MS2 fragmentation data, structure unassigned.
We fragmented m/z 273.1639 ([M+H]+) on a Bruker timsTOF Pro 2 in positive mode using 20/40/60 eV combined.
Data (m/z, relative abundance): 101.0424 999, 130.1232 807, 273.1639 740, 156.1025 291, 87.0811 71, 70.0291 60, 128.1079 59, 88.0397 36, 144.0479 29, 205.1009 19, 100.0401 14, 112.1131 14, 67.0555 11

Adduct [M+H]+ -> M = 273.1639 - 1.0073 = 272.1566 Da
Entry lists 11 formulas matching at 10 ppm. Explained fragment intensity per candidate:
C8H19F3N6O -2.3 ppm, 39%
C13H24N2O2S +2.8 ppm, 100%
C10H22F2N2O4 +6.8 ppm, 38%
C15H25ClO2 +8.5 ppm, 4%
The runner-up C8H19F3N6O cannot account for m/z 101.0424, which C13H24N2O2S explains as C5H9S+.
Fragment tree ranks C13H24N2O2S first (+2.8 ppm, RDBE 3).
Here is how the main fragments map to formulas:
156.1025 C8H14NO2+, loss of C5H11NS
130.1232 C7H16NO+, loss of C6H9NOS
128.1079 C7H14NO+, loss of C6H11NOS
101.0424 C5H9S+, loss of C8H16N2O2
88.0397 C3H6NO2+, loss of C10H19NS
87.0811 C5H11O+, loss of C8H14N2OS
70.0291 C3H4NO+, loss of C10H21NOS
Suggested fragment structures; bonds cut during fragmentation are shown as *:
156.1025 *C(=O)N1CCOC(C)(CC)C1
130.1232 *N1CCOC(C)(CC)C1
128.1079 *N1CCOC(C)(CC)C1
101.0424 *CC1CCCS1
The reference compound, N(CC1CCCS1)C(=O)N1CCOC(C)(CC)C1, has the formula C13H24N2O2S.
